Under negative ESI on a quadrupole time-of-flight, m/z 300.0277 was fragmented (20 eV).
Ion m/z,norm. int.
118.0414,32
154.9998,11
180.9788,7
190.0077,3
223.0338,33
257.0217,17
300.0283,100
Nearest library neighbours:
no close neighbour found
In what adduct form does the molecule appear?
[M-H]-
Top-ranked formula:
C14H11N3OS2
Best-matching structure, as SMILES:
N#Cc1cnccc1NC(=O)C1SCCc2sccc21
